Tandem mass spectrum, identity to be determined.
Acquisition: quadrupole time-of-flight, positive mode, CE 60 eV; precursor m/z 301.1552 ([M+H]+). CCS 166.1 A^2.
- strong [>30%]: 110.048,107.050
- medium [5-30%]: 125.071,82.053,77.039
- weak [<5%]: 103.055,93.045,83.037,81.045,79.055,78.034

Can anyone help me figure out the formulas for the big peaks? 125.071 C6H9N2O+; 110.048 C5H6N2O+; 107.050 C7H7O+; 82.053 C4H6N2+; 77.039 C6H5+. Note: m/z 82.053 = C4H6N2+. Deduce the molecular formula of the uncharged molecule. C17H20N2O3. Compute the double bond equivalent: 9. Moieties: amide, methoxy, benzene ring, pyridine. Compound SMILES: CCOc1ccc(CCC(=O)Nc2ncccc2OC)cc1. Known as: 3-(4-ethoxyphenyl)-N-(3-methoxypyridin-2-yl)propanamide.
